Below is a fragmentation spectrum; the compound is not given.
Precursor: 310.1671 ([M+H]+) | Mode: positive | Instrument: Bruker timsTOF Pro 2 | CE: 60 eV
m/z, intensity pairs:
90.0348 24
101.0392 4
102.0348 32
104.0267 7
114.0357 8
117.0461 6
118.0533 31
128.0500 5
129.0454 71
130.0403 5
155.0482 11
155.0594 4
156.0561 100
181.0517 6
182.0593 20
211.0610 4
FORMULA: C17H19N5O
GROUPS: amide; aniline nitrogen; nitrile; benzene ring; pyrazole
SMILES: C=C(C)CN(CC)C(=O)c1ccc(-n2ncc(C#N)c2N)cc1
